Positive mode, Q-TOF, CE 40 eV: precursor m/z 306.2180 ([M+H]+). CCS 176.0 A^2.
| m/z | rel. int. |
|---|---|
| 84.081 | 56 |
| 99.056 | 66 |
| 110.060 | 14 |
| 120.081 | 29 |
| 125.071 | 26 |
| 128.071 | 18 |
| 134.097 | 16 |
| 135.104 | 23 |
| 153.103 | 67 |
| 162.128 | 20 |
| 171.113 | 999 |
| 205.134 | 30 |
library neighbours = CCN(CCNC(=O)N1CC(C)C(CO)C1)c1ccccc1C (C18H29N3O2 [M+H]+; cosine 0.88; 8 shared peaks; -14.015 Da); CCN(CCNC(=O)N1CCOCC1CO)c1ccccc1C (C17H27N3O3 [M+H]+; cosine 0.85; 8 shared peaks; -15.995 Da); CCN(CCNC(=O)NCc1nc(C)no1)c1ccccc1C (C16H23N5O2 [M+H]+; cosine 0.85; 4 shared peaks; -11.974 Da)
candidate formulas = C17H27N3O2 (+1.3 ppm), C14H28FN3O3 (-2.4 ppm), C12H28ClN7 (+4.1 ppm), C15H26F3N3 (+9.3 ppm); 9 CHNOPSFCl formulas within 10 ppm
formula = C17H27N3O2
fragments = 171.113 C8H15N2O2+; 153.103 C8H13N2O+; 99.056 C4H7N2O+
diagnostic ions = 84.081 = tetrahydropyridinium (piperidine type)
smiles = CCN(CCNC(=O)N1CCC(O)CC1)c1ccccc1C
name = N-{2-[ethyl(2-methylphenyl)amino]ethyl}-4-hydroxypiperidine-1-carboxamide
